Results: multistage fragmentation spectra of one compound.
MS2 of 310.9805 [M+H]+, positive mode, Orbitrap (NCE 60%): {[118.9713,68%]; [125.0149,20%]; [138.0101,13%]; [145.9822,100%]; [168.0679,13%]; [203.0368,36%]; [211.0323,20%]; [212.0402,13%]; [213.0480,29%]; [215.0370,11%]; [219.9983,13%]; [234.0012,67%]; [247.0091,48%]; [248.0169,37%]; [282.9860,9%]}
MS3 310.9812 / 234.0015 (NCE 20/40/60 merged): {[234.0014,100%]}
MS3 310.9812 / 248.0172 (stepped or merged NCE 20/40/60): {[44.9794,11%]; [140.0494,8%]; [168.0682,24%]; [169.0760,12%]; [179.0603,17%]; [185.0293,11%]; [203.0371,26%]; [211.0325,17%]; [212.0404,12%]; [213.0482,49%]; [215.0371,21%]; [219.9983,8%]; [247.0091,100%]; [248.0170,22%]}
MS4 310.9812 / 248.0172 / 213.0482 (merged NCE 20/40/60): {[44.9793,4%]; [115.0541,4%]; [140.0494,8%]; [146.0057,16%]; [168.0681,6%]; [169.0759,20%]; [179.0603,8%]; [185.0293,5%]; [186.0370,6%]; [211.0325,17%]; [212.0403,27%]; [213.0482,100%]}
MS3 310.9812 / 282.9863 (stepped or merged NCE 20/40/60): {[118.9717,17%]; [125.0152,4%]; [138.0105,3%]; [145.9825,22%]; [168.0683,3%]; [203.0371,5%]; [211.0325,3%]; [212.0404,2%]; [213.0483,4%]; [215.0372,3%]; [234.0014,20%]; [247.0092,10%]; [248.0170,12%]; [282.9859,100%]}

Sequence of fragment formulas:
C13H9Cl2N2OS+, minus C2H2ClO gives C11H7ClN2S+
C13H9Cl2N2OS+, minus CClO gives C12H9ClN2S+, minus Cl gives C12H9N2S+
C13H9Cl2N2OS+, minus CO gives C12H9Cl2N2S+
formula: C13H8Cl2N2OS
smiles: O=C1CN=C(c2ccccc2Cl)c2cc(Cl)sc2N1
